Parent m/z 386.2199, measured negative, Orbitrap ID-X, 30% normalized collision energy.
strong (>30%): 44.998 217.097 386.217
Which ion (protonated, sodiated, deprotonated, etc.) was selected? [M-H]-. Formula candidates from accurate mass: C20H29N5O3 (+0.4 ppm), C17H30FN5O4 (-2.6 ppm), C19H33NO7 (+3.8 ppm), C18H34N3O4P (-3.9 ppm); 23 CHNOPSFCl formulas within 5 ppm. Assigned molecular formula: C20H29N5O3. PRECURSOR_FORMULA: C20H28N5O3-. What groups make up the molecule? amide, urea, benzene ring, piperidine. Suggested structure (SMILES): CC(C)(C)NC(=O)c1cccc(NC(=O)N2CCC(N3CCNC3=O)CC2)c1.
